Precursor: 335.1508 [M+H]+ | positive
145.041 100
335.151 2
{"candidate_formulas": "C19H18N4O2 (+1.6 ppm), C17H23N2O3P (-3.3 ppm), C14H16F2N8 (-9.2 ppm); 57 CHNOPSFCl formulas within 10 ppm", "formula": "C19H18N4O2", "fragments": "145.041 C8H5N2O+", "name": "N-methyl-N-(2-oxo-1-phenylpyrrolidin-3-yl)pyrazolo[1,5-a]pyridine-3-carboxamide", "smiles": "CN(C(=O)c1cnn2ccccc12)C1CCN(c2ccccc2)C1=O", "instrument": "Bruker timsTOF Pro 2", "collision_energy": "20 eV", "ccs": "180.1"}
